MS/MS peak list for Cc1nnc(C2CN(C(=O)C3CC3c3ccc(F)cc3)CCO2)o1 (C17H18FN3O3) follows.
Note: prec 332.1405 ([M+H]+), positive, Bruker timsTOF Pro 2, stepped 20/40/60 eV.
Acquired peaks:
mass/charge	intensity
145.0453	100
163.0559	98
170.0931	89
135.0609	60
332.1413	43
115.0546	40
177.0123	22
109.0450	19
133.0452	18
125.0389	14
86.0602	13
141.0665	8
173.0515	7
206.0977	7
168.0771	6
85.0395	4
CCS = 175.5
